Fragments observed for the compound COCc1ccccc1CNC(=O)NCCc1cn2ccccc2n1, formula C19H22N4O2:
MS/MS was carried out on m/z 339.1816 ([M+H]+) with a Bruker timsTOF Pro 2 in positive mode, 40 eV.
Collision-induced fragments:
105.070:3 132.069:8 133.076:8 145.077:43 162.103:6 188.082:100
CCS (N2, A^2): 180.6
